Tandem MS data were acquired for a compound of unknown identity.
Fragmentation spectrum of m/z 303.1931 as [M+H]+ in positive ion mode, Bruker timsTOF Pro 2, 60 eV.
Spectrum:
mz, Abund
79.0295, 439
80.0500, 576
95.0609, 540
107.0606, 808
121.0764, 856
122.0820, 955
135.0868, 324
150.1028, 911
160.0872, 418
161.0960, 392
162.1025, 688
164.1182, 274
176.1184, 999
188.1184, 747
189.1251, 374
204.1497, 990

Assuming [M+H]+, subtracting the adduct gives 303.1931 - 1.0073 = 302.1858 Da for the neutral.
16 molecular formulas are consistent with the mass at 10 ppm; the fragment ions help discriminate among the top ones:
C15H22N6O +1.0 ppm, 88%
C12H23FN6O2 -2.7 ppm, 50%
C13H27N4O2P -4.4 ppm, 53%
C15H27FN2OS +10.0 ppm, 51%
Most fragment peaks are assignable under C15H22N6O, so it is kept (+1.0 ppm, RDBE 8).
My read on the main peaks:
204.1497 C12H18N3+, loss of C3H5N3O
176.1184 C10H14N3+, loss of C5H9N3O
150.1028 C8H12N3+, loss of C7H11N3O
121.0764 C7H9N2+, loss of C8H14N4O
107.0606 C6H7N2+, loss of C9H16N4O
Substructure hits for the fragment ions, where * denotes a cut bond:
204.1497 *C1CCCN(c2ccnc(C(C)C)n2)C1
121.0764 *c1ccnc(C(C)C)n1
The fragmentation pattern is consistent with CC(C)c1nccc(N2CCCC(n3cc(CO)nn3)C2)n1, formula C15H22N6O.
